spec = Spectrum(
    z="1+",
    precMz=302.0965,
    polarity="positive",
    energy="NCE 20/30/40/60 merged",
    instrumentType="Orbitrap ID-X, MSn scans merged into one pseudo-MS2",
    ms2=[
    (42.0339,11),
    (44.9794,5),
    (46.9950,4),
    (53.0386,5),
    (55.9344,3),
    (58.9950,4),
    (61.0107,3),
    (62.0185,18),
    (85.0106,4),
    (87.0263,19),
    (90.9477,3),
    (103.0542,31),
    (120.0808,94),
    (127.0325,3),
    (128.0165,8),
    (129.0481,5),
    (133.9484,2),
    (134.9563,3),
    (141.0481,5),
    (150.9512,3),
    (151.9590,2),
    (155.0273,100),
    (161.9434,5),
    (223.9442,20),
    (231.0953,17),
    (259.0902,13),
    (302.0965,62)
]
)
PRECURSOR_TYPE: [M+H]+
Candidate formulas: C8H15N9S2 (+0.1 ppm), C15H15N3O2S (+2.4 ppm), C14H17ClFNO3 (+3.7 ppm), C13H17FNO4P (+4.3 ppm), C12H19ClF3NS (+4.5 ppm); 21 CHNOPSFCl formulas within 5 ppm
Neutral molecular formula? C15H15N3O2S
Which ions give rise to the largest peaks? 155.0273 C6H7N2OS+; 120.0808 C8H10N+; 103.0542 C8H7+
Output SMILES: Cc1nc(N2C(=O)NC(C)(c3ccccc3)C2=O)sc1C
